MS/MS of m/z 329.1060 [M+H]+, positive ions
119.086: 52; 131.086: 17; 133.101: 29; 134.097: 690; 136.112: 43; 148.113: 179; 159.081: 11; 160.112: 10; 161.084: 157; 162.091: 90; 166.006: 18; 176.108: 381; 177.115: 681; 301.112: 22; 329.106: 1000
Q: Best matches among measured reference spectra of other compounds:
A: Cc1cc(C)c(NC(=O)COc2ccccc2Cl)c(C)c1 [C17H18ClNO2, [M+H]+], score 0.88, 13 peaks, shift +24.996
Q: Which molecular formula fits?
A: C18H17ClN2O2
Q: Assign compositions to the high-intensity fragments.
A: 176.108 C11H14NO+, 148.113 C10H14N+, 134.097 C9H12N+
Q: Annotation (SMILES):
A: Cc1cc(C)c(NC(=O)COc2ccc(C#N)cc2Cl)c(C)c1
Q: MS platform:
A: Bruker timsTOF Pro 2
Q: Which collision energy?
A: 20 eV
Q: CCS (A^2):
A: 181.3
